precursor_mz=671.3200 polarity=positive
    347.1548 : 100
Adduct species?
[2M+Na]+
What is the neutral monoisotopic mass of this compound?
324.1649
Suggest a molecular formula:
C17H22F2N2O2
Sum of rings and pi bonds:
7
Which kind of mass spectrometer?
Bruker timsTOF Pro 2
Which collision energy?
20/40/60 eV combined
Collision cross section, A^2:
242.1
